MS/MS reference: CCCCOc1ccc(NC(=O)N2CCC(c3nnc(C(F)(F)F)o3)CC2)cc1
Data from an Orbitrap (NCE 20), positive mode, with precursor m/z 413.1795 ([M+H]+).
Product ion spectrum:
192.1018 7
205.0585 3
222.0850 47
248.0643 34
249.1399 3
266.0748 100
413.1794 52
